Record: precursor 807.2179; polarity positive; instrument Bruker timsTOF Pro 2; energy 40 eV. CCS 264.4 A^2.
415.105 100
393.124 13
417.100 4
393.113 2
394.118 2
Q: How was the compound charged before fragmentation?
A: [2M+Na]+
Q: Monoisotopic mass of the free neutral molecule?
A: 392.1154
Q: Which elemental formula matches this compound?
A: C17H20N4O5S
